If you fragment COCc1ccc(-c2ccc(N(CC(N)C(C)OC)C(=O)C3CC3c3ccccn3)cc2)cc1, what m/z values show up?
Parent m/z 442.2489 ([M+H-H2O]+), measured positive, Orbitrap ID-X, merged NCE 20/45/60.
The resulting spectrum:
45.033 ... 3%
59.049 ... 39%
91.054 ... 24%
101.107 ... 6%
118.065 ... 12%
140.107 ... 4%
145.076 ... 6%
157.076 ... 3%
173.132 ... 27%
174.136 ... 3%
185.107 ... 21%
195.104 ... 15%
206.097 ... 3%
208.112 ... 5%
226.123 ... 100%
234.128 ... 5%
266.154 ... 7%
442.249 ... 39%
